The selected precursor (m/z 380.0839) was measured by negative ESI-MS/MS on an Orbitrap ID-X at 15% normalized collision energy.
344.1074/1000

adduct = [M+Cl]-
formula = C17H19N3O3S
smiles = Cc1ccc(NC(=O)CCC(=O)NNC(=O)c2cccs2)cc1C
